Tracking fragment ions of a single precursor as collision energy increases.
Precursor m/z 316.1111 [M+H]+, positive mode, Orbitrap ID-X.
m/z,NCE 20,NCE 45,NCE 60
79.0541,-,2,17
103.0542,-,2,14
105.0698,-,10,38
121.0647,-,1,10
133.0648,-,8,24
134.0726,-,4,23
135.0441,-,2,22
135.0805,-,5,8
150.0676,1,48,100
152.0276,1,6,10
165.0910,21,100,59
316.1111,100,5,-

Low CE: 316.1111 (C16H18N3O2S+) most intense. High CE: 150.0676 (C9H10O2+) most intense.
Q: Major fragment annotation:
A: 165.0910 C10H13O2+, 152.0276 C6H6N3S+, 150.0676 C9H10O2+, 135.0441 C8H7O2+, 134.0726 C9H10O+, 133.0648 C9H9O+, 121.0647 C8H9O+, 105.0698 C8H9+
Q: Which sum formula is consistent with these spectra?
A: C16H17N3O2S
Q: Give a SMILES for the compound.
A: COc1ccc(CCNc2ncnc3sccc23)cc1OC
Q: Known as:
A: N-[2-(3,4-dimethoxyphenyl)ethyl]thieno[2,3-d]pyrimidin-4-amine
